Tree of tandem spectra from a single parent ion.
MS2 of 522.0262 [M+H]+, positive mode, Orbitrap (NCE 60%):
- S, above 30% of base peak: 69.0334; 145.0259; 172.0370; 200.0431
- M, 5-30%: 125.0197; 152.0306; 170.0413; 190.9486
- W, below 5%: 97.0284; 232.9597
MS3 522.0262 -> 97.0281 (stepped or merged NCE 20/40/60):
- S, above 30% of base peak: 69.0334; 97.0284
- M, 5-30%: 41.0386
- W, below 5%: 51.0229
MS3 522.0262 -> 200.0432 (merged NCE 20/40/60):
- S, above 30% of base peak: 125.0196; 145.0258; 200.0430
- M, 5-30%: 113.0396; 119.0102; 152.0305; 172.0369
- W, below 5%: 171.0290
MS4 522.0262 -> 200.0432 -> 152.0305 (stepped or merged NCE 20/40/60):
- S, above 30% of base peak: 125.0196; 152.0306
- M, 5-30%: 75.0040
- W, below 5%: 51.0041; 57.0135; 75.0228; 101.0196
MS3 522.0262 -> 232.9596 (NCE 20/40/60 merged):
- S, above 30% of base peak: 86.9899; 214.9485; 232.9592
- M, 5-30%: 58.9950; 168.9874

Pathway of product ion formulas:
C20H17Cl2F3N3O4S+ -(C15H12Cl2F3N3O2S)-> C5H5O2+
Q: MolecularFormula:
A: C20H16Cl2F3N3O4S
Q: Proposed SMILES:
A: OCC1OC(Sc2ccc(Cl)c(Cl)c2)C(O)C(n2cc(-c3cc(F)c(F)c(F)c3)nn2)C1O
